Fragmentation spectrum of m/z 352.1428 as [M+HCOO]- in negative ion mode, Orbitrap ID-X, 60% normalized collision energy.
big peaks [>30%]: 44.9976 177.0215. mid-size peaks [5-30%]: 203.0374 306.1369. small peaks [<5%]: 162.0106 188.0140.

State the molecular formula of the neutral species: C16H22ClN3O
Inferred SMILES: C(C)(CCCNCCO)Nc1ccnc2cc(Cl)ccc12
Proposed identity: Cletoquine
